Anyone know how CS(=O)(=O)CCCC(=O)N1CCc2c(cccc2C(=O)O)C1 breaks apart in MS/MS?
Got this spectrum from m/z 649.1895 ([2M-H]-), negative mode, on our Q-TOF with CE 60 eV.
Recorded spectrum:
| mz | INTENSITY | label |
| --- | --- | --- |
| 63.9613 | 0.06 | O2S- |
| 77.9772 | 0.07 | CH2O2S- |
| 78.9850 | 0.73 | CH3O2S- |
| 93.0007 | 1.00 | C2H5O2S- |
| 130.0666 | 0.05 | C9H8N- |
| 147.0113 | 0.07 | C5H7O3S- |
| 156.0814 | 0.02 | C11H10N- |
| 174.0922 | 0.84 | C11H12NO- |
| 324.0907 | 0.95 | C15H18NO5S- |
CCS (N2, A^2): 236.2
